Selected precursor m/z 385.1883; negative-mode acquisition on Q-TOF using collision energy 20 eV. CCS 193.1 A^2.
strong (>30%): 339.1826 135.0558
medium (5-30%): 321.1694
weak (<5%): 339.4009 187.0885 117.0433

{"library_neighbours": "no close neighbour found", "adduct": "[M+HCOO]-", "neutral_mass": "340.1899", "candidate_formulas": "C19H24N4O2 (+0.5 ppm), C16H25FN4O3 (-2.9 ppm), C12H29FN6S2 (+6.4 ppm); 36 CHNOPSFCl formulas within 10 ppm", "formula": "C19H24N4O2", "fragments": "339.1826 C19H23N4O2-, 321.1694 C19H21N4O-, 187.0885 C11H11N2O-, 135.0558 C7H7N2O-", "neutral_losses": "CH2O2 (formic acid from the adduct) to 339.1826", "smiles": "c1cc(N2CCCC2)c(C(=O)NC2CC(O)C2n2cccn2)cc1C"}
